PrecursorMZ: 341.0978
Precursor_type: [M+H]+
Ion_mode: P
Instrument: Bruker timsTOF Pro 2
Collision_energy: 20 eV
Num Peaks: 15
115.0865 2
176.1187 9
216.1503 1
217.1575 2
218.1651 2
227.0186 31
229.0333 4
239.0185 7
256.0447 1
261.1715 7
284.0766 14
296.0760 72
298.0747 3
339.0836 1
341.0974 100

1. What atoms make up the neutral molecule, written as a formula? C14H21BrN4O
2. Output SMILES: CN(C)c1ncc(Br)c2c1CN(C(CC)C(N)=O)CC2
